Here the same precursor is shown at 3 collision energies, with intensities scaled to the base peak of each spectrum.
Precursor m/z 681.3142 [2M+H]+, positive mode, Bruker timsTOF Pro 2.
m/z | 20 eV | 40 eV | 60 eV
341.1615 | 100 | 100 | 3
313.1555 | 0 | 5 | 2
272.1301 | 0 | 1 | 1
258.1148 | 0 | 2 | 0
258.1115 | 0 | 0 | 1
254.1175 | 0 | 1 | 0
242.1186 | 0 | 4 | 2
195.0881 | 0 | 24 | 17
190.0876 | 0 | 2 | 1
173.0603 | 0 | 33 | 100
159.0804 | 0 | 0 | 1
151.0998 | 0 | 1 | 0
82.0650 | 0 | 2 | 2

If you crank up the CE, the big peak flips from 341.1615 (C18H21N4O3+) to 173.0603 (C11H9O2+).
Q: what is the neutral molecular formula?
C18H20N4O3
Structure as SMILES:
Cc1c(C(=O)N2CCC(O)(Cn3ccnn3)C2)oc2c(C)cccc12
